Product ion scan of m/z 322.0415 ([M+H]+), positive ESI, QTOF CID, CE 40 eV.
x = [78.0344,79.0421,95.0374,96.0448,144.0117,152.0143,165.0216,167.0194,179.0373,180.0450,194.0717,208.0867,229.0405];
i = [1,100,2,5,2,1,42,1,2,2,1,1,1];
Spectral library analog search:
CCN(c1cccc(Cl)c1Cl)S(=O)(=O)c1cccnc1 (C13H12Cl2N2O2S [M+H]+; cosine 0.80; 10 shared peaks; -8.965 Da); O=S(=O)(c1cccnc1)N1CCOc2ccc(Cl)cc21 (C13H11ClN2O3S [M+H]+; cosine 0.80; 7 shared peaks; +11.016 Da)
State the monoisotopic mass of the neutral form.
321.0339
Formula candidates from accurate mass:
C14H12ClN3O2S (+1.1 ppm), C9H7ClF3N7O (-3.3 ppm), C9H13Cl2N7S (+3.7 ppm); 81 CHNOPSFCl formulas within 10 ppm
Formula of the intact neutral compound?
C14H12ClN3O2S
What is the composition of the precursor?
C14H13ClN3O2S+
Assign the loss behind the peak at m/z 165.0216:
C6H7NO2S
Propose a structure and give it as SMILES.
CCN(c1ccc(C#N)c(Cl)c1)S(=O)(=O)c1cccnc1
